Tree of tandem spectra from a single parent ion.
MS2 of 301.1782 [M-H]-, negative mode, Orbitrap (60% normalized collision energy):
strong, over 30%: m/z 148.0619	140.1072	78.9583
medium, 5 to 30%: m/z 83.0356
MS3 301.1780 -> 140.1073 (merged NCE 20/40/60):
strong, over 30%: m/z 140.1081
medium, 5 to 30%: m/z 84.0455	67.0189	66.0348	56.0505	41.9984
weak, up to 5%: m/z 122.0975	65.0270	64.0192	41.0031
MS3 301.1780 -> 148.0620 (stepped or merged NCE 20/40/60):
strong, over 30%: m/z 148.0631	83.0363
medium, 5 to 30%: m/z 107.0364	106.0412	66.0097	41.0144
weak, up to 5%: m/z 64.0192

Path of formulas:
C15H21N6O- -(C7H7N5)-> C8H14NO-
C15H21N6O- -(C9H15NO)-> C6H6N5-
Give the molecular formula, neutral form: C15H22N6O
Candidate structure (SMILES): Cc1cc(N2CCC(C(=O)NC(C)(C)C)C2)n2ncnc2n1
